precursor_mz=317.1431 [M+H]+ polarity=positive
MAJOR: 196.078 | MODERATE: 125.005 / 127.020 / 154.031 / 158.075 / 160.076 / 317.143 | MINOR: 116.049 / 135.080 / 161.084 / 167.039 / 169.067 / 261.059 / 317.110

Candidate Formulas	C16H20N4OS (+0.1 ppm), C17H26Cl2O (-0.8 ppm), C12H23ClF2N2O3 (-2.2 ppm), C13H21FN4O2S (-3.5 ppm), C11H24O10 (-3.6 ppm); 20 CHNOPSFCl formulas within 5 ppm
Formula	C16H20N4OS
Fragments	167.039 C6H7N4S+, 154.031 C5H6N4S+, 135.080 C9H11O+
Smiles	CCCCc1nnc2sc(COc3ccc(C)c(C)c3)nn12
Instrument	Orbitrap ID-X
Collision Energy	NCE 30%
